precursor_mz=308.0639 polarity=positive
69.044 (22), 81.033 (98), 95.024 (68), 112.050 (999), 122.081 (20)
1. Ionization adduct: [M+H]+
2. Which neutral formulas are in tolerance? C19H11ClFN (+0.7 ppm), C9H14N3O7P (-1.0 ppm), C9H6FN9O3 (-3.7 ppm); 33 CHNOPSFCl formulas within 5 ppm
3. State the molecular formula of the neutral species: C9H14N3O7P
4. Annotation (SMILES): Nc1ccn(C2CC(O)C(COP(=O)(O)O)O2)c(=O)n1
5. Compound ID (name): [(2R,3S,5R)-3-hydroxy-5-(2-hydroxy-4-iminopyrimidin-1-yl)oxolan-2-yl]methyl dihydrogen phosphate
6. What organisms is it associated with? Escherichia coli
7. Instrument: Orbitrap ID-X
8. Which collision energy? stepped or merged NCE 15/20/60
